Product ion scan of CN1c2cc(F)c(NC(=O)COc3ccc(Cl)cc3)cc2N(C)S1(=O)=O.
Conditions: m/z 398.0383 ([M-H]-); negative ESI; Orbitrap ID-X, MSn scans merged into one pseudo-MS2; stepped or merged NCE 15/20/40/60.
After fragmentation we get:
126.995 100
158.036 9
174.067 8
242.049 8
260.039 7
276.070 11
286.075 11
334.075 83
